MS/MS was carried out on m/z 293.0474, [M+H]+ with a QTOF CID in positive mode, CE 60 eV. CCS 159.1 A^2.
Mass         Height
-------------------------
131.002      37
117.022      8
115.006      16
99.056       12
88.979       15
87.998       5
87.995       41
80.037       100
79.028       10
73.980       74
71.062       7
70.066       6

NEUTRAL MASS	292.0397
FRAGMENTS	115.006 C4H4ClN2+, 99.056 C4H7N2O+, 80.037 C4H4N2+, 79.028 C4H3N2+, 71.062 C3H7N2+
FORMULA	C9H13ClN4O3S
RDBE	5
SMILES	CC1C(=O)NCCN1S(=O)(=O)c1c(Cl)cnn1C
